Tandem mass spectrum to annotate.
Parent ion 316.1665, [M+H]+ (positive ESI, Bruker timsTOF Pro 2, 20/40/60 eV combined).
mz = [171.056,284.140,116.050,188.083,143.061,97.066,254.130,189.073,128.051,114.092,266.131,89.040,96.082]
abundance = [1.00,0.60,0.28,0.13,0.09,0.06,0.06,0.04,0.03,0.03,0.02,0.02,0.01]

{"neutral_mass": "315.1583", "fragments": "284.140 C16H18N3O2+, 254.130 C15H16N3O+, 188.083 C10H10N3O+, 171.056 C10H7N2O+, 143.061 C9H7N2+, 97.066 C6H9O+", "formula": "C17H21N3O3", "rdbe": "9", "groups": "amide, methoxy, benzene ring, imidazole", "smiles": "O(C)C1(CNC(=O)c2c[nH]c(-c3ccccc3)n2)CCOCC1", "name": "N-[(4-methoxyoxan-4-yl)methyl]-2-phenyl-1H-imidazole-4-carboxamide"}
